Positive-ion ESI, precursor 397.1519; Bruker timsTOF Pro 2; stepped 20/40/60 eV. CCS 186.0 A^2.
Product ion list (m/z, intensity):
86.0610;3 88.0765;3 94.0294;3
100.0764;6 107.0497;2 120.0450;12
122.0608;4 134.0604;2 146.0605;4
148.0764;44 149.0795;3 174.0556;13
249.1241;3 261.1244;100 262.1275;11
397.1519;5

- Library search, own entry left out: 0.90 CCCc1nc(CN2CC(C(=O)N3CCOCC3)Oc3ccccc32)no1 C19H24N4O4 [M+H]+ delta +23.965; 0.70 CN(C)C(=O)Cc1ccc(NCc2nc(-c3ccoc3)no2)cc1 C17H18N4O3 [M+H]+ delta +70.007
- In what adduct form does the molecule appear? [M+H]+
- Monoisotopic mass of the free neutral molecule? 396.1434
- Predicted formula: C20H20N4O5
- What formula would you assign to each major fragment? 261.1244 C14H17N2O3+; 174.0556 C10H8NO2+; 148.0764 C9H10NO+
- Identify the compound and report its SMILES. C1CN(C(=O)C2CN(Cc3nc(-c4ccco4)no3)c3ccccc3O2)CCO1
